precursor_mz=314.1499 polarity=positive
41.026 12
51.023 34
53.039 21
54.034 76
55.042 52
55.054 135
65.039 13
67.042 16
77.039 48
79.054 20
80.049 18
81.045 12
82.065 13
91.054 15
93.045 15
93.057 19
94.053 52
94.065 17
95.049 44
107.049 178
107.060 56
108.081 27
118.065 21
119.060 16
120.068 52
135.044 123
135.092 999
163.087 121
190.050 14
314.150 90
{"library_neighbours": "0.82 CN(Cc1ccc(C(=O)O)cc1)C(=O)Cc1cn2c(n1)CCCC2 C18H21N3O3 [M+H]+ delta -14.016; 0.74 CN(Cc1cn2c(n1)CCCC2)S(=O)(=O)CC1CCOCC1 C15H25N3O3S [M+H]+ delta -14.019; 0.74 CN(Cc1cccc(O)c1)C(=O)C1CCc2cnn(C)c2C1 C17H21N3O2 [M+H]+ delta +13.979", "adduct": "[M+H]+", "formula": "C17H19N3O3", "fragments": "163.087 C9H11N2O+; 135.092 C8H11N2+; 135.044 C8H7O2+; 107.049 C7H7O+; 55.054 C4H7+", "diagnostic_ions": "77.039 = phenyl", "smiles": "O=C(Cc1cn2c(n1)CCCC2)NCc1ccc(C(=O)O)cc1", "instrument": "Orbitrap ID-X, MSn scans merged into one pseudo-MS2", "collision_energy": "stepped or merged NCE 20/40/45/60"}
